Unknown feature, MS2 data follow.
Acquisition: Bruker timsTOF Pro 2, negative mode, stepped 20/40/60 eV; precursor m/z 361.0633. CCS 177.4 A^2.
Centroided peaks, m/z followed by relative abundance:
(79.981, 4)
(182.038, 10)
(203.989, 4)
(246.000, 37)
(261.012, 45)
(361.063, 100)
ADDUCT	[M-H]-
PRECURSOR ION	C14H18ClN2O5S-
FRAGMENTS	261.012 C9H10ClN2O3S-; 246.000 C9H9ClNO3S-; 182.038 C9H9ClNO-
FORMULA	C14H19ClN2O5S
SMILES	Cc1c(Cl)cc(C(=O)NC)cc1S(=O)(=O)NC(CCC)C(=O)O
